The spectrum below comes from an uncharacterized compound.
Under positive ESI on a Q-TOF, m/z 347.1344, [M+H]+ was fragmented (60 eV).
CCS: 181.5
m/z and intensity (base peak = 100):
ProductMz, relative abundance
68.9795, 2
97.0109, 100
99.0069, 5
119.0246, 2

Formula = C17H19FN4OS
Smiles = CN(CC1CC(F)CN1Cc1cccs1)C(=O)c1c[nH]c(C#N)c1
